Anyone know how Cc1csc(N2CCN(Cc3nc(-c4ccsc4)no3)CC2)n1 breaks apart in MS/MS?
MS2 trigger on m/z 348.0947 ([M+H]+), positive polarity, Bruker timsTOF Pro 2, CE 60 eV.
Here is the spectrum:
m/z	RA	Annotation
80.0508	189	C5H6N+
82.0665	203	C5H8N+
114.0384	253
115.0337	372	C4H7N2S+
127.0336	127	C5H7N2S+
139.0334	103	C6H7N2S+
141.0491	999	C6H9N2S+
167.0646	282	C8H11N2S+
Ion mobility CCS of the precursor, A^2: 182.1
